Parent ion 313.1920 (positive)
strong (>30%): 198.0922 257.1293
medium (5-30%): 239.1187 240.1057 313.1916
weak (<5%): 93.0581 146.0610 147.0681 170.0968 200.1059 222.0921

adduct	[M+H]+
formula	C19H24N2O2
smiles	c1ccnc(COc2cccc(CNC3COC(C)(C)C3)c2)c1
instrument	Bruker timsTOF Pro 2
collision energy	20 eV
ccs	169.7
